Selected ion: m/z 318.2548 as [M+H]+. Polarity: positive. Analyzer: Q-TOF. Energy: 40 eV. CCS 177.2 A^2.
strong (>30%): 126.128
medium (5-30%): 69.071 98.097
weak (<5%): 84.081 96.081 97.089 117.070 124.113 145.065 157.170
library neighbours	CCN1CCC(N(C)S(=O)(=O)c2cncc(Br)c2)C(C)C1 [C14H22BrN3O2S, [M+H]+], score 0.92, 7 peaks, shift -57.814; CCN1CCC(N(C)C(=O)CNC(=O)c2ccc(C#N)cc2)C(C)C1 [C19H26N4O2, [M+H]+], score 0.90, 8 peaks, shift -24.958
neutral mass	317.2467
formula	C19H31N3O
smiles	CCN1CCC(N(C)C(=O)CCC(N)c2ccccc2)C(C)C1
